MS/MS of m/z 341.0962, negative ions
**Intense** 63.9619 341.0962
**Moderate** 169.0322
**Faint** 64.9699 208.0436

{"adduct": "[M-H]-", "candidate_formulas": "C18H18N2O3S (-1.0 ppm), C8H14ClF3N10 (-2.6 ppm), C13H21F2O6P (-2.6 ppm); 44 CHNOPSFCl formulas within 5 ppm", "formula": "C18H18N2O3S", "rdbe": "11", "groups": "sulfonamide, benzene ring, pyridine, furan", "smiles": "Cc1cccc(CS(=O)(=O)NCc2ccc(-c3ccco3)nc2)c1", "instrument": "Orbitrap ID-X, MSn scans merged into one pseudo-MS2", "collision_energy": "NCE 20/30/40/45/60 merged"}
